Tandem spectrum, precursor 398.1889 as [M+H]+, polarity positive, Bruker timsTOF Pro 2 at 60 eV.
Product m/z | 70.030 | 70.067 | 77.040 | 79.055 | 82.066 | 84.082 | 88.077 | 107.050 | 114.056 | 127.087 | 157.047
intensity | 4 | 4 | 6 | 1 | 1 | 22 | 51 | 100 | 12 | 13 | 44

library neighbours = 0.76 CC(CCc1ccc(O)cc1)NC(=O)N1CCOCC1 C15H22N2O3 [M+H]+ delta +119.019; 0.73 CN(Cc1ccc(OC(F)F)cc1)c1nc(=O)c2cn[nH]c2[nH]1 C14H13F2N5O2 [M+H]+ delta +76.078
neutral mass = 397.1813
formula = C19H25F2N3O4
diagnostic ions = 84.082 = tetrahydropyridinium (piperidine type)
smiles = O=C(Cc1ccc(OC(F)F)cc1)N1CCC(NC(=O)N2CCOCC2)CC1
